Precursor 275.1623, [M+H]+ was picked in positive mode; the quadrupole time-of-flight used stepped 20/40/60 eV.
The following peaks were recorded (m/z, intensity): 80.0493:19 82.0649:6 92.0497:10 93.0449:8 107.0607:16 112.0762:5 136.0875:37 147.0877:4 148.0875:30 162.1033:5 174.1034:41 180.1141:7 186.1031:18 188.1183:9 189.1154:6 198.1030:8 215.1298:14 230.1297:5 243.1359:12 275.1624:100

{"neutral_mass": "274.1542", "precursor_ion": "C13H19N6O+", "fragments": "243.1359 C12H15N6+, 186.1031 C11H12N3+, 174.1034 C10H12N3+, 148.0875 C8H10N3+, 136.0875 C7H10N3+, 107.0607 C6H7N2+, 92.0497 C6H6N+, 80.0493 C5H6N+", "neutral_losses": "CH4O (methanol) to 243.1359", "formula": "C13H18N6O", "rdbe": "8", "groups": "methoxy, pyrrolidine, pyrimidine", "smiles": "COC1CN(c2ncc(C)c(C)n2)CC1c1c[nH]nn1"}
